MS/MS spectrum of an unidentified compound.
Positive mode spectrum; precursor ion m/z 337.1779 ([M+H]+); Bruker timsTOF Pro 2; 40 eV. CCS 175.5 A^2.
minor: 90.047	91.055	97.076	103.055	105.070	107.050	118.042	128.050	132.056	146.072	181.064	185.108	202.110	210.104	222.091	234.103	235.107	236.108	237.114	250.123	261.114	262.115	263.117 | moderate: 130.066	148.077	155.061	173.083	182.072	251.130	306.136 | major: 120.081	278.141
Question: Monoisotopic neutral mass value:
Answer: 336.1699
Question: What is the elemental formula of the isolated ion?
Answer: C18H21N6O+
Question: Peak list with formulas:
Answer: 306.136 C17H16N5O+; 278.141 C16H16N5+; 182.072 C11H8N3+; 173.083 C9H9N4+; 148.077 C9H10NO+; 130.066 C9H8N+; 120.081 C8H10N+; 91.055 C7H7+
Question: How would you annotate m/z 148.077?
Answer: C9H10NO+
Question: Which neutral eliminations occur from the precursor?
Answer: CH5N (methylamine) to 306.136
Question: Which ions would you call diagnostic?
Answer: 91.055 = benzyl/tropylium
Question: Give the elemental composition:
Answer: C18H20N6O
Question: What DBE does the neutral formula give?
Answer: 12
Question: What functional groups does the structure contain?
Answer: amide, aniline nitrogen, benzene ring, pyrazole
Question: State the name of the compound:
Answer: 4-({[6-(3,5-dimethyl-1H-pyrazol-1-yl)pyrazin-2-yl]amino}methyl)-N-methylbenzamide
Question: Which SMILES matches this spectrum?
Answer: CNC(=O)c1ccc(CNc2cncc(-n3nc(C)cc3C)n2)cc1
